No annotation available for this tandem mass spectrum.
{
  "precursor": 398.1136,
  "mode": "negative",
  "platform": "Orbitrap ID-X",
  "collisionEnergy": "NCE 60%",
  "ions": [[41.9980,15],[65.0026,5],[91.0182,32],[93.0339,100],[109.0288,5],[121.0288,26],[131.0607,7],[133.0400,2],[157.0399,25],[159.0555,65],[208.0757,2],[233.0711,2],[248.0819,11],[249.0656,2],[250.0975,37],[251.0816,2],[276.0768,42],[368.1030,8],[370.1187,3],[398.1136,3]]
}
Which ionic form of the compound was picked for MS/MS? [M-H]-. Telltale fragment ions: 41.9980 = cyanate. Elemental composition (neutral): C23H17N3O4. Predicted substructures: amide; benzene ring; pyrimidine. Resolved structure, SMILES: n1(-c2cccc(NC(=O)c3ccc4c(c3)OCO4)c2)c(C)nc2ccccc2c1=O.
